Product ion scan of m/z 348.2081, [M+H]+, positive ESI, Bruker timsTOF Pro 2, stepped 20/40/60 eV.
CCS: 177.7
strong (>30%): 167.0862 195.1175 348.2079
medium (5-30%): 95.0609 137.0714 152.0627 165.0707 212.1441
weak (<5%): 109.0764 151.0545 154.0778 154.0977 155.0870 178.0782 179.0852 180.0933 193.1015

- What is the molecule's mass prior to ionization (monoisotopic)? 347.1998
- Formulas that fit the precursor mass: C22H25N3O (+3.1 ppm), C16H27F2N3O3 (-3.5 ppm), C12H23F2N9O (+4.2 ppm); 27 CHNOPSFCl formulas within 10 ppm
- Elemental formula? C22H25N3O
- Note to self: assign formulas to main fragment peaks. 195.1175 C15H15+; 167.0862 C13H11+; 95.0609 C5H7N2+
- How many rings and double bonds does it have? 12
- Structure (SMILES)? CC(Cc1ccc(-c2ccccc2)cc1)NC(=O)CCc1cnn(C)c1
